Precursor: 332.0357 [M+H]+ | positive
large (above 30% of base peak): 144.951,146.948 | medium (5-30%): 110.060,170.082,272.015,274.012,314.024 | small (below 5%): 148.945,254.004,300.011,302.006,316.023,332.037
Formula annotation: C13H14ClNO5S. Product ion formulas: 272.015 C11H11ClNO3S+; 144.951 C5H2ClOS+; 110.060 C6H8NO+. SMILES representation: COC(=O)C(NC(=O)c1ccc(Cl)s1)C1CC(C(=O)O)C1. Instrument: Bruker timsTOF Pro 2. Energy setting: 20 eV. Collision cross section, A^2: 169.2.
